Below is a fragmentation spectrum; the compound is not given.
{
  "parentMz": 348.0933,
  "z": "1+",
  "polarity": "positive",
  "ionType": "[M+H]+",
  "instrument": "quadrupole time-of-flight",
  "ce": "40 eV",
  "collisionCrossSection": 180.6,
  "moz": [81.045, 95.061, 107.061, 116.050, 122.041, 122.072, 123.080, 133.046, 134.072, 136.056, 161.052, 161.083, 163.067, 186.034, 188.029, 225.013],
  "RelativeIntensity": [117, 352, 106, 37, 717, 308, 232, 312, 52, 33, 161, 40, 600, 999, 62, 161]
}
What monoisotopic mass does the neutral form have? 347.0852
State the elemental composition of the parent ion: C15H15FN5O2S+
Give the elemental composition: C15H14FN5O2S
What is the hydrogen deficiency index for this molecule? 11
Report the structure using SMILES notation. Cc1cc(C)nc(NS(=O)(=O)c2cnn(-c3ccccc3F)c2)n1
